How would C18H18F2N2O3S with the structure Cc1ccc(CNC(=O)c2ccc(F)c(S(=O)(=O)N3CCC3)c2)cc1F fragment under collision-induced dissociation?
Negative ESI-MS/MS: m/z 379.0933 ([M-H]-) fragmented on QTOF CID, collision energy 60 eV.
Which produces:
-----
157.9837 <123>
120.0132 <999>
110.0177 <375>
102.0355 <155>
94.0227 <203>
75.0242 <66>
64.9710 <362>
63.9635 <310>
-----
CCS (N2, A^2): 190.9
